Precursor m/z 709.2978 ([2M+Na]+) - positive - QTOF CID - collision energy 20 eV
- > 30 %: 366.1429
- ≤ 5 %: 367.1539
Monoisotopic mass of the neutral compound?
343.1532
Elemental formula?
C18H21N3O4
What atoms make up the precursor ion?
C36H42N6NaO8+
Identify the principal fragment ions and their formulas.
366.1429 C18H21N3NaO4+
